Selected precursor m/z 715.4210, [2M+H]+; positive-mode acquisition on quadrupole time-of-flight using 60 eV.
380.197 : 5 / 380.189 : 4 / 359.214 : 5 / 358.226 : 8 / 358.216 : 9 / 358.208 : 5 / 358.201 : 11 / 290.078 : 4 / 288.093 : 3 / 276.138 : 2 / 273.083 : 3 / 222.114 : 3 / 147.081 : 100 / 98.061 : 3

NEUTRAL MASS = 357.2052
FORMULA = C20H27N3O3
SMILES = C(CC)c1ccc(C(=O)N2CCC(NC(=O)C3CCCC(=O)N3)C2)cc1
